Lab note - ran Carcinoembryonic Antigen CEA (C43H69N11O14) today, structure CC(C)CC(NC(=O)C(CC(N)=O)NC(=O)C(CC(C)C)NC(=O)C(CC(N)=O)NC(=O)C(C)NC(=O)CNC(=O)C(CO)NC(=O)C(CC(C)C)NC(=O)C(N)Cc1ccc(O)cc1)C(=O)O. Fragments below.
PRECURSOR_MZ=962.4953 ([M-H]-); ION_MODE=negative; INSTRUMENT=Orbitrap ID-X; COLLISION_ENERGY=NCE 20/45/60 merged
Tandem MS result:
m/z & Abundance \\
96.0084 & 35 \\
98.0241 & 76 \\
130.0867 & 25 \\
165.1024 & 37 \\
183.0878 & 27 \\
186.1238 & 19 \\
201.0983 & 26 \\
208.1082 & 21 \\
209.0923 & 29 \\
226.1189 & 100 \\
227.1028 & 32 \\
349.1873 & 56 \\
